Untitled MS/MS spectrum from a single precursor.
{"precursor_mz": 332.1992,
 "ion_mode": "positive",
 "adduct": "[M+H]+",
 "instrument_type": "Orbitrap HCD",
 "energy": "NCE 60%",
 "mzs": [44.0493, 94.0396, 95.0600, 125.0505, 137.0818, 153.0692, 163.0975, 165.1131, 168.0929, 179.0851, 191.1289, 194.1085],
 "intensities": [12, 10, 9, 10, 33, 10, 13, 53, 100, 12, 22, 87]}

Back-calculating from [M+H]+, 332.1992 - 1.0073 yields a neutral mass of 331.1919 Da.
We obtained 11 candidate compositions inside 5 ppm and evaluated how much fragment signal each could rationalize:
C16H22FN7 -0.4 ppm, 100%
C16H30NO4P +2.0 ppm, 56%
C15H26FN3O4 +3.6 ppm, 38%
C13H23F2N7O -3.9 ppm, 100%
C11H25N9OS +5.0 ppm, 41%
Parsimony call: C16H22FN7 (-0.4 ppm, RDBE 9) beats C13H23F2N7O, which covers the fragments equally but needs more heteroatom kinds.
Identify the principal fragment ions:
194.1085 C10H13FN3+, loss of C6H10N4
191.1289 C10H15N4+, loss of C6H8FN3
168.0929 C8H11FN3+, loss of C8H12N4
165.1131 C8H13N4+, loss of C8H10FN3
137.0818 C6H9N4+, loss of C10H14FN3
Proposed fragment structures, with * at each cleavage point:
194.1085 *CCN(CC*)c1ncnc(CC)c1F
137.0818 *N(*)c1ccnc(NCC)n1
Candidate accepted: CCNc1nccc(N2CCN(c3ncnc(CC)c3F)CC2)n1, C16H22FN7.
